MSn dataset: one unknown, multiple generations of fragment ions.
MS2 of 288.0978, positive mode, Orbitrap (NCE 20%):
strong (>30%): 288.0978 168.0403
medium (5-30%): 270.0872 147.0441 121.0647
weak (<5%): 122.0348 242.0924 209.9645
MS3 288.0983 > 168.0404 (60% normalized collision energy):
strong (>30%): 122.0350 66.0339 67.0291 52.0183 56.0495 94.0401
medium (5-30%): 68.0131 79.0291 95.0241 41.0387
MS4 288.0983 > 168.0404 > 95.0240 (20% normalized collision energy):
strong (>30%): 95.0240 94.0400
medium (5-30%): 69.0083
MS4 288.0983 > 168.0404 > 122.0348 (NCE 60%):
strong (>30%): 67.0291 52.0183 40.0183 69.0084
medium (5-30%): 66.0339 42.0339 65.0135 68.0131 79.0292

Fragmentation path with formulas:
C14H14N3O4+ -(C8H8O)-> C6H6N3O3+ -(C2H3NO2)-> C4H3N2O+
C14H14N3O4+ -(C8H8O)-> C6H6N3O3+ -(CH2O2)-> C5H4N3O+
1. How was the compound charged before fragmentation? [M+H]+
2. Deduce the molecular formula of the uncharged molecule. C14H13N3O4
3. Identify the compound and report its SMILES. O=C(O)Cn1ccc(NC(=O)c2ccc3c(c2)CCO3)n1
